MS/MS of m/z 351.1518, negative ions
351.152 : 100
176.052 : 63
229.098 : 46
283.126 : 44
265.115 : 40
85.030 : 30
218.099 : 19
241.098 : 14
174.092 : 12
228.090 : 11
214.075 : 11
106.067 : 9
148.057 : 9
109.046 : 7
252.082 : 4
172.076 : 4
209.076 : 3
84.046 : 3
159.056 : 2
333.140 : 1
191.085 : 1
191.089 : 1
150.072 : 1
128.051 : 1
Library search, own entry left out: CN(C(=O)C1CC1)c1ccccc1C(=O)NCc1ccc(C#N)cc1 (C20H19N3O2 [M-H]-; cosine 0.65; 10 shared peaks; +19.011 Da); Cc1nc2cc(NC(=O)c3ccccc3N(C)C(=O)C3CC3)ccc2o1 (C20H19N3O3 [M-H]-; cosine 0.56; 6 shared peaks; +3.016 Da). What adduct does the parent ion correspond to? [M-H]-. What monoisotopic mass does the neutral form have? 352.1587. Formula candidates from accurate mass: C21H21FN2O2 (+1.1 ppm), C11H19F3N8O2 (+2.2 ppm), C18H25FN2O2S (-8.5 ppm); 60 CHNOPSFCl formulas within 10 ppm. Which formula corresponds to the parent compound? C21H21FN2O2. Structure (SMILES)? CN(C(=O)C1CC1)c1ccccc1C(=O)NC1CC1c1ccc(F)cc1. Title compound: N-[2-(4-fluorophenyl)cyclopropyl]-2-(N-methylcyclopropaneamido)benzamide. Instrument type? Bruker timsTOF Pro 2. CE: 20 eV. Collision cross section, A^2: 187.0.
